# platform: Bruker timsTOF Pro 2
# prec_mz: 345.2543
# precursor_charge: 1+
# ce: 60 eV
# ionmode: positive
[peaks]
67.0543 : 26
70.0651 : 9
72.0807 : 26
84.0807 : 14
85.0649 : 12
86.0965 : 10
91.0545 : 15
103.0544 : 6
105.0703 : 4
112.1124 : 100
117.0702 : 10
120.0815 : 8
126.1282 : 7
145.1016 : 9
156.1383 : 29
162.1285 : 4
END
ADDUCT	[M+H]+
NEUTRAL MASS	344.2464
FORMULA	C21H32N2O2
DIAGNOSTIC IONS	91.0545 = benzyl/tropylium; 72.0807 = valine immonium; 70.0651 = pyrrolinium (proline/pyrrolidine immonium)
SMILES	CC(C)C(NC1CCOCC1)C(=O)N1CC(c2ccccc2)CC1C
NAME	3-methyl-1-(2-methyl-4-phenylpyrrolidin-1-yl)-2-[(oxan-4-yl)amino]butan-1-one
